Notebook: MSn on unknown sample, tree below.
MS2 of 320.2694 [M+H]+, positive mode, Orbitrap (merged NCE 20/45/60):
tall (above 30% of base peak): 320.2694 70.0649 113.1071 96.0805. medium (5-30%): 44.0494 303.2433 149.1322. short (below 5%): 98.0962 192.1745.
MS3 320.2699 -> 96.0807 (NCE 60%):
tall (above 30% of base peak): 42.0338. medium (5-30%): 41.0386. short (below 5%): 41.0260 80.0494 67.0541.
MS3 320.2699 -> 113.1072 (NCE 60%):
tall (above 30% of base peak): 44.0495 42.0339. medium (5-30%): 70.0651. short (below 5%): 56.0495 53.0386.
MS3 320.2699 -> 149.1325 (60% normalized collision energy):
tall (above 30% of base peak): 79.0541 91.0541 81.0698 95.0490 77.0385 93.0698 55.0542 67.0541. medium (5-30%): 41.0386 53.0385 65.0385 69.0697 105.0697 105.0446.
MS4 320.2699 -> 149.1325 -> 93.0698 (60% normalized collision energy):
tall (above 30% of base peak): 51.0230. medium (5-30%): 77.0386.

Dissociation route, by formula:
C19H34N3O+ -(C13H24N2O)-> C6H10N+
C19H34N3O+ -(C13H21NO)-> C6H13N2+
C19H34N3O+ -(C8H17N3O)-> C11H17+ -(C4H8)-> C7H9+
Suggest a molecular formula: C19H33N3O
2D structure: CN(CC12CC3CC(CC(C3)C1)C2)C(=O)CN1CCC(N)CC1
